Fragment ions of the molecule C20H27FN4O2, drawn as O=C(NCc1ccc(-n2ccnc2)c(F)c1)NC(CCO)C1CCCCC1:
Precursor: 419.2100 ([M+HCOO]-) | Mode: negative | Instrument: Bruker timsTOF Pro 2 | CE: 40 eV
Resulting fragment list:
5-30%: m/z 137.097 [C9H13O-], 182.119 [C10H16NO2-], 190.078 [C10H9FN3-], 214.065, 216.058 [C11H7FN3O-], 373.206 [C20H26FN4O2-]
above 30% of base peak: m/z 138.092 [C8H12NO-], 161.051 [C9H6FN2-]
